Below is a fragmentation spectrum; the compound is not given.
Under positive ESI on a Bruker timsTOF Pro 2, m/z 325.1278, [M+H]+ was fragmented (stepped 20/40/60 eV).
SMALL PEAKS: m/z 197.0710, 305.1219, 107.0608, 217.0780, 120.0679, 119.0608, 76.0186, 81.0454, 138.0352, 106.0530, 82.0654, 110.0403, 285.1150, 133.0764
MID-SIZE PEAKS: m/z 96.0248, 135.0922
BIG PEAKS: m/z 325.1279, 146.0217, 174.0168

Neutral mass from [M+H]+: 325.1278 - 1.0073 = 324.1205 Da.
Of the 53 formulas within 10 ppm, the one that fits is C15H15F3N4O (+2.2 ppm, RDBE 9).
Assigned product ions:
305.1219 C15H15F2N4O+, loss of hydrogen fluoride (FH)
217.0780 C12H10FN2O+, loss of C3H6F2N2
174.0168 C7H3F3NO+, loss of C8H13N3
146.0217 C6H3F3N+, loss of C9H13N3O
135.0922 C8H11N2+, loss of C7H5F3N2O
107.0608 C6H7N2+, loss of C9H9F3N2O
Assign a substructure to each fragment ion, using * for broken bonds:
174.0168 *C(=O)c1cccnc1C(F)(F)F
146.0217 *c1cccnc1C(F)(F)F
135.0922 *CCC(CC*)c1ncc[nH]1
These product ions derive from O=C(c1cccnc1C(F)(F)F)N1CCC(c2ncc[nH]2)CC1, molecular formula C15H15F3N4O.
